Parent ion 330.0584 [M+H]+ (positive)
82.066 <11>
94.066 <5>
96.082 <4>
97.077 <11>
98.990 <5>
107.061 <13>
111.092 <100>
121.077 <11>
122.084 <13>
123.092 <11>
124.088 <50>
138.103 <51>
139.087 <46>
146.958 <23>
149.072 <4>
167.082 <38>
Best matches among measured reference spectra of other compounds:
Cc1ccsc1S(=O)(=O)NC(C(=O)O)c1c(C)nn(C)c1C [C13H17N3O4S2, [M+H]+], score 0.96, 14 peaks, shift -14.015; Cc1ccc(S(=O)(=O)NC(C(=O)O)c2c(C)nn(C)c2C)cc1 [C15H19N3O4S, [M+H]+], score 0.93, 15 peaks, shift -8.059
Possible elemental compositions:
C12H15N3O4S2 (+2.2 ppm), C15H14F3NS2 (-2.6 ppm), C9H13F6NO3S (-2.8 ppm), C8H11F3N5O4P (+3.2 ppm), C8H12F5NO7 (-6.9 ppm); 82 CHNOPSFCl formulas within 10 ppm
Elemental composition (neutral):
C12H15N3O4S2
Structure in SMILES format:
Cc1nn(C)c(C)c1C(NS(=O)(=O)c1cccs1)C(=O)O
Instrument:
Bruker timsTOF Pro 2
Energy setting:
40 eV
Collision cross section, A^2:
170.9
